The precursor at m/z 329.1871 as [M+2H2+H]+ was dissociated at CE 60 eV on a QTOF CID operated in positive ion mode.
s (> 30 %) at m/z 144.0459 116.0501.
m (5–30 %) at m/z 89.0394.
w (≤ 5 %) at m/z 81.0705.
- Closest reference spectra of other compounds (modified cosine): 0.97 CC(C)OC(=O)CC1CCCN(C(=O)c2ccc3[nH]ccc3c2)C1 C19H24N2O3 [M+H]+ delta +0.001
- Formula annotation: C19H20N2O3
- Write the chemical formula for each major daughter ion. 144.0459 C9H6NO+; 116.0501 C8H6N+; 89.0394 C7H5+
- SMILES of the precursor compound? Cc1cccc(C(C)C)c1NC(=O)Cn1ccc2occc2c1=O
